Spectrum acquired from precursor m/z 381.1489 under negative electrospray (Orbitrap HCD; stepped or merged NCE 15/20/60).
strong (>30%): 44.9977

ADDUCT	[M+HCOO]-
CANDIDATE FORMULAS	C17H24N2O3S (-0.2 ppm), C15H26F2N2S2 (+0.4 ppm), C10H24N8OS2 (-2.2 ppm), C14H25FN2O4S (-3.6 ppm); 23 CHNOPSFCl formulas within 5 ppm
FORMULA	C17H24N2O3S
